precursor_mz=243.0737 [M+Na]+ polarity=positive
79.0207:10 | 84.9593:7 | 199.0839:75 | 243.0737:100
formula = C11H12N2O3
neutral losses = CO2 (carbon dioxide) to 199.0839
groups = carboxylic acid; amide; pyridine; pyrrolidine
smiles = O=C(O)c1cccc(C(=O)N2CCCC2)n1
instrument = Orbitrap ID-X
collision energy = NCE 30
